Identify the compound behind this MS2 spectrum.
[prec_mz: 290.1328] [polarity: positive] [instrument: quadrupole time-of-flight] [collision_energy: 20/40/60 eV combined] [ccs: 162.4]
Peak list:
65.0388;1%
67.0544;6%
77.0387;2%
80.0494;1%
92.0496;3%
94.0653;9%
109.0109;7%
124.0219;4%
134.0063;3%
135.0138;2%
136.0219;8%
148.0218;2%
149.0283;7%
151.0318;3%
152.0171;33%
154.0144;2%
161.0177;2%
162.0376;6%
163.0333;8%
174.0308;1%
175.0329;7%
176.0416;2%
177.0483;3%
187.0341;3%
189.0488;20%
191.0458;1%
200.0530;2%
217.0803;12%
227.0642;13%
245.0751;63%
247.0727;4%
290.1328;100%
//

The [M+H]+ assignment implies a neutral mass of 290.1328 - 1.0073 = 289.1255 Da.
Candidates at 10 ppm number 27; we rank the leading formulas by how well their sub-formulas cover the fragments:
C15H19N3OS +2.2 ppm, 90%
C9H18F3N3O4 +2.0 ppm, 53%
C14H21ClFNO2 +3.6 ppm, 53%
Chosen: C15H19N3OS. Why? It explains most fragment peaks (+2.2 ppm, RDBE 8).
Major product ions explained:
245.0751 C13H13N2OS+, loss of dimethylamine or ethylamine (C2H7N)
227.0642 C13H11N2S+, loss of C2H9NO
217.0803 C12H13N2S+, loss of C3H7NO
189.0488 C10H9N2S+, loss of C5H11NO
94.0653 C6H8N+, loss of C9H12N2OS
Fragment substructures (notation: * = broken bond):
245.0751 *C(=O)C1CCCN(c2nc3ccccc3s2)C1
217.0803 *C1CCCN(c2nc3ccccc3s2)C1
We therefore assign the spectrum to CN(C)C(=O)C1CCCN(c2nc3ccccc3s2)C1, a compound of formula C15H19N3OS.
